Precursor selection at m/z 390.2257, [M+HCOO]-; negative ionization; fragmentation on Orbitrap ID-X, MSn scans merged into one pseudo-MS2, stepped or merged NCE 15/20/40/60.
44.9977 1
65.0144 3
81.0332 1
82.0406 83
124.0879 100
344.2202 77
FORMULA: C17H27N7O
FRAGMENTS: 344.2202 C17H26N7O-, 124.0879 C6H10N3-, 82.0406 C3H4N3-
SMILES: CCCn1nccc1NC(=O)NC1CCCN(c2cc(C)nn2C)C1
